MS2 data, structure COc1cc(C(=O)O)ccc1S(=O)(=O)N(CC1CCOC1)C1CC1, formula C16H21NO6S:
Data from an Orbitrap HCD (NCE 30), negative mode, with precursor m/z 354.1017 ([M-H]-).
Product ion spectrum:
354.1006 | 3 (C16H20NO6S-)
327.0779 | 6 (C14H17NO6S-)
296.0955 | 100 (C14H18NO4S-)
295.0881 | 6 (C14H17NO4S-)
240.0690 | 5 (C11H14NO3S-)
226.0535 | 4 (C10H12NO3S-)
204.0692 | 38 (C8H14NO3S-)
196.0430 | 9 (C9H10NO2S-)
171.0116 | 4 (C7H7O3S-)
170.0037 | 35 (C7H6O3S-)
168.9960 | 3 (C7H5O3S-)
141.0021 | 2
139.9932 | 3 (C6H4O2S-)
123.0079 | 3
63.9620 | 17 (O2S-)
